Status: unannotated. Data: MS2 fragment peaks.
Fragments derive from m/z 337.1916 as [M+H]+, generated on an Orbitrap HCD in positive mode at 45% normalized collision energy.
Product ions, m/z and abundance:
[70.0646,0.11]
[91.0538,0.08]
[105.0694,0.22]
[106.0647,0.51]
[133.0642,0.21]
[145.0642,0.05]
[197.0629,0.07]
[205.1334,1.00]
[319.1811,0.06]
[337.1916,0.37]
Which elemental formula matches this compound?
C21H24N2O2
Top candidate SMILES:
Cc1cc(NC(=O)CCc2ccccc2)ccc1N1CCCCC1=O
